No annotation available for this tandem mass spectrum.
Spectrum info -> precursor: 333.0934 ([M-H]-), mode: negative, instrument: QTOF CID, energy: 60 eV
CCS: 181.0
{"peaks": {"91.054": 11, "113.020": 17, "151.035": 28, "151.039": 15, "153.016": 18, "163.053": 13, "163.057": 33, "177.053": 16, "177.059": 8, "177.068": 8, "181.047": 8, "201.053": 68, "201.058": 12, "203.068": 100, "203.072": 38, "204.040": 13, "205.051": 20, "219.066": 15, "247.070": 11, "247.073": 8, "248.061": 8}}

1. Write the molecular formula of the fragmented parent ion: C18H15F2O4-
2. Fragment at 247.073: C17H11O2-
3. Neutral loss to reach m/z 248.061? CH6FO3
4. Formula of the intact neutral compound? C18H16F2O4
5. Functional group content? carboxylic acid; benzene ring; aryl fluoride
6. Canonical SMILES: CC(C)(Oc1cc2c(cc1-c1ccc(F)c(F)c1)CCO2)C(=O)O
